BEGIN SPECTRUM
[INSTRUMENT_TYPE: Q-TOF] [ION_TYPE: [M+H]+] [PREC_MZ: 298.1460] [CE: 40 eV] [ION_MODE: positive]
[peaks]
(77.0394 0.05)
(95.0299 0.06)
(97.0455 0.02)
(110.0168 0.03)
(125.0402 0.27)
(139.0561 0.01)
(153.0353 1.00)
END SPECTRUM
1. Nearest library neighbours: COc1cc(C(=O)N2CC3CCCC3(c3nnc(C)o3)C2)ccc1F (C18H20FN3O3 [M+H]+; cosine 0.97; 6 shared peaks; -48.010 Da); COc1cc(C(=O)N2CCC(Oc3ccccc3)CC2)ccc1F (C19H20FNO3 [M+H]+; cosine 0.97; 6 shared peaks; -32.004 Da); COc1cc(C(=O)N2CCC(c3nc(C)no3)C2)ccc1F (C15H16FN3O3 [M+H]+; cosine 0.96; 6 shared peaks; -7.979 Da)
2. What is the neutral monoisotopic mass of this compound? 297.1376
3. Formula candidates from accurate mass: C16H16FN5 (-0.8 ppm), C15H20FNO4 (+3.7 ppm), C8H23N7OS2 (-6.1 ppm), C9H21FN5O3P (+7.1 ppm); 23 CHNOPSFCl formulas within 10 ppm
4. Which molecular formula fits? C15H20FNO4
5. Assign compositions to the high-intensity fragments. 153.0353 C8H6FO2+, 125.0402 C7H6FO+, 95.0299 C6H4F+
6. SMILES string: COc1cc(C(=O)N2CCC(OCCO)CC2)ccc1F
